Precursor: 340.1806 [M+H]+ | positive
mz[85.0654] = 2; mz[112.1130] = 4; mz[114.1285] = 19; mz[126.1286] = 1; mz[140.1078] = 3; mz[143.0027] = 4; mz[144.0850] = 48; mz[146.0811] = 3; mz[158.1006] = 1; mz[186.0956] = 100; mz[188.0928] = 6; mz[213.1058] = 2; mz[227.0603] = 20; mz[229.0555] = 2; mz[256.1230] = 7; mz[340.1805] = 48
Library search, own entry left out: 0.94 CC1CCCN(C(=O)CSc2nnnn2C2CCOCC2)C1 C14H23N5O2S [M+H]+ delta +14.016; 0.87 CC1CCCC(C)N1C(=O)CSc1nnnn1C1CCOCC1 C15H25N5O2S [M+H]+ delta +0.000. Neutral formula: C15H25N5O2S. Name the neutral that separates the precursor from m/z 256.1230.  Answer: C5H8O. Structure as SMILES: CC1CC(C)CN(C(=O)CSc2nnnn2C2CCOCC2)C1. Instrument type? Bruker timsTOF Pro 2. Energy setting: 20 eV. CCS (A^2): 184.2.
